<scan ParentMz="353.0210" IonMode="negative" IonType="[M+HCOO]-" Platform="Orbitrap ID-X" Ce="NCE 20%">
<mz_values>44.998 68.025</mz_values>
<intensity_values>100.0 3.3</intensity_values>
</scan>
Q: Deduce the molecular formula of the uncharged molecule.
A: C13H10Cl2N4O
Q: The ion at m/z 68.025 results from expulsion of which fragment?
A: C12H9Cl2NO3
Q: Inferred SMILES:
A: Clc1ccc(Cl)c(-c2ccc(CNn3cnnc3)o2)c1
